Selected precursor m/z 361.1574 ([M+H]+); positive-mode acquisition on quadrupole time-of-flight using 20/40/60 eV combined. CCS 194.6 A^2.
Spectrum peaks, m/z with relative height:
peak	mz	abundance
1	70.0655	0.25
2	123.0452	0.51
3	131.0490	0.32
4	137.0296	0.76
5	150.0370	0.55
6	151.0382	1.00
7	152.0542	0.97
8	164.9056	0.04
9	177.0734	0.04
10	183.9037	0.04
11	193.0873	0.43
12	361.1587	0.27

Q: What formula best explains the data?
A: C19H24N2O3S
Q: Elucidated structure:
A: C1CC1NS(=O)(=O)c1cccc(NCc2ccccc2OC(C)C)c1
